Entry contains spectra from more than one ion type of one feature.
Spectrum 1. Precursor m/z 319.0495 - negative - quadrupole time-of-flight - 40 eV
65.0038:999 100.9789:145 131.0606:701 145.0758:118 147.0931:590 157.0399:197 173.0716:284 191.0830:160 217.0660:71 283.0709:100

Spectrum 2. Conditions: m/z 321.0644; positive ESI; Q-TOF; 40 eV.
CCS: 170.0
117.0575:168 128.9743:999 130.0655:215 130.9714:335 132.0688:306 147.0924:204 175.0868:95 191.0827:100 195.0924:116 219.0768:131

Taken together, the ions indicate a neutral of 320.0568 from 319.0495 as [M-H]-; 320.0571 from 321.0644 as [M+H]+.
What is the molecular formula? C15H13ClN2O4
Major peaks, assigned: from the [M+H]+ precursor, 147.0924 C9H11N2+, 132.0688 C8H8N2+, 130.0655 C9H8N+, 128.9743 C5H2ClO2+, 117.0575 C8H7N+
Predicted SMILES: Cc1c(NC(=O)c2ccc(Cl)o2)cccc1N1CCOC1=O
